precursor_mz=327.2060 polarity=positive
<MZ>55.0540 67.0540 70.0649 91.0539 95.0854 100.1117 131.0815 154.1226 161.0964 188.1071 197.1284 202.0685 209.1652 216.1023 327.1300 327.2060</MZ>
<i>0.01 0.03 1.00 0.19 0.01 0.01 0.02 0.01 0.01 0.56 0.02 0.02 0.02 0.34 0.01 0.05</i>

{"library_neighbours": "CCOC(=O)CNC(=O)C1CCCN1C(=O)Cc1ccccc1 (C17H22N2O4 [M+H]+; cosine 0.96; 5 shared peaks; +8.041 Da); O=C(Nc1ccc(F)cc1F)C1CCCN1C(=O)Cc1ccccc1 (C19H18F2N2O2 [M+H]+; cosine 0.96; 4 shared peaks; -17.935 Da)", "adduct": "[M+H]+", "candidate_formulas": "C12H30N4O4S (-0.2 ppm), C15H26F4N2O (+1.8 ppm), C20H26N2O2 (-2.2 ppm), C13H23FN8O (+2.6 ppm); 12 CHNOPSFCl formulas within 5 ppm", "formula": "C20H26N2O2", "fragments": "216.1023 C13H14NO2+; 188.1071 C12H14NO+; 91.0539 C7H7+; 70.0649 C4H8N+", "diagnostic_ions": "91.0539 = benzyl/tropylium; 70.0649 = pyrrolinium (proline/pyrrolidine immonium)", "rdbe": "9", "smiles": "O=C(NCC1(C2CC2)CC1)C1CCCN1C(=O)Cc1ccccc1", "instrument": "Orbitrap ID-X", "collision_energy": "stepped or merged NCE 15/20/30/60"}
